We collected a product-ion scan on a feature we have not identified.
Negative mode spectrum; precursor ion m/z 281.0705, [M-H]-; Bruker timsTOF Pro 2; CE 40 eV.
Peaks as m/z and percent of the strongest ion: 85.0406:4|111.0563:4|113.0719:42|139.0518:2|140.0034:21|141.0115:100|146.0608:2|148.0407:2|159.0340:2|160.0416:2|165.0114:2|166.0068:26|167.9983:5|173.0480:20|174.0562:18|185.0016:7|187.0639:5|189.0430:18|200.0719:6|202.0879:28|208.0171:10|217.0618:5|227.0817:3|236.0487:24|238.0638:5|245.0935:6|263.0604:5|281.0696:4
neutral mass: 282.0771
precursor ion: C13H14ClN2O3-
fragments: 202.0879 C12H12NO2-, 141.0115 C7H6ClO-, 113.0719 C5H9N2O-
formula: C13H15ClN2O3
rdbe: 7
groups: amide, phenol, benzene ring, pyrrolidine, aryl chloride
smiles: Cc1cc(O)c(Cl)cc1C(=O)N1CCCC1C(N)=O
